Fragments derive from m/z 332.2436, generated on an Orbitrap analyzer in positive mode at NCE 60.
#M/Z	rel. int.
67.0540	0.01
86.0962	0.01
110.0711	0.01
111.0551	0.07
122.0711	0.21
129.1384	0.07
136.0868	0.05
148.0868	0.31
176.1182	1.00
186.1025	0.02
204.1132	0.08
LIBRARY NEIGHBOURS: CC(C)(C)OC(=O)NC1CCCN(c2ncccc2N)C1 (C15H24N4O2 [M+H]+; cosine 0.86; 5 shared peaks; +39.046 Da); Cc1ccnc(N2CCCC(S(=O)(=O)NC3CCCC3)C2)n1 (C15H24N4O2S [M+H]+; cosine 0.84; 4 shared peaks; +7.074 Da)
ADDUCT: [M+H]+
NEUTRAL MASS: 331.2372
CANDIDATE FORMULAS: C13H29F4N5 (+1.3 ppm), C18H37NS2 (-1.3 ppm), C17H33NO5 (+1.4 ppm), C18H29N5O (-2.7 ppm)
FORMULA: C18H29N5O
SMILES: CCCN1CCN(C(=O)C2CCCN(c3nccc(C)n3)C2)CC1
NAME: 4-METHYL-2-[3-(4-PROPYLPIPERAZINE-1-CARBONYL)PIPERIDIN-1-YL]PYRIMIDINE
